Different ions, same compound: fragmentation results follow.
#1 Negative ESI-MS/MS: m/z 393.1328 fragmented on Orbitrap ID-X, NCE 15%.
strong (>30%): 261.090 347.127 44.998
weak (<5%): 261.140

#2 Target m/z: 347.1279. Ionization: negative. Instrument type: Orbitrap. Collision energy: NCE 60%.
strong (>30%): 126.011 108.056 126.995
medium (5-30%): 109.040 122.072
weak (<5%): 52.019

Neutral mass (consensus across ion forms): 348.1346 from 393.1328 as [M+HCOO]-, 348.1352 from 347.1279 as [M-H]-
Q: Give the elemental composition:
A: C17H21ClN4O2
Q: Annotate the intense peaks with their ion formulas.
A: from the [M+HCOO]- precursor, 347.127 C17H20ClN4O2-
Q: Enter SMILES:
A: Cc1ccc(NCCNC(=O)C(C)(C)Oc2ccc(Cl)cc2)nn1
